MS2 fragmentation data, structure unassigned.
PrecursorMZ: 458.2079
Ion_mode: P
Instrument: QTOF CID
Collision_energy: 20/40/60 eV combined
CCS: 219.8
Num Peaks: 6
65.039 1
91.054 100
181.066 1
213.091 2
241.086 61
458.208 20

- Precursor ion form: [M+H]+
- What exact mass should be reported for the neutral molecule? 457.2002
- Report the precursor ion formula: C27H28N3O4+
- Major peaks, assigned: 241.086 C15H13O3+, 91.054 C7H7+
- Which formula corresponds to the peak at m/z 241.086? C15H13O3+
- From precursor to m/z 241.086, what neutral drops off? C12H15N3O
- Signature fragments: 91.054 = benzyl/tropylium
- Elemental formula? C27H27N3O4
- Sum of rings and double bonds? 16
- Functional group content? amide, methoxy, benzene ring, piperidine, imidazole
- Annotated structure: COc1cc(C(=O)N2CCC(n3c(=O)[nH]c4ccccc43)CC2)ccc1OCc1ccccc1
